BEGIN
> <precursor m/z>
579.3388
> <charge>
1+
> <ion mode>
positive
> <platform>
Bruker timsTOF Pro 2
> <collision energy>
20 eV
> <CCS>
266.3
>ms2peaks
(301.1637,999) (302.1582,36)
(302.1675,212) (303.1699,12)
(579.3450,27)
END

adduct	[2M+Na]+
formula	C14H22N4O2
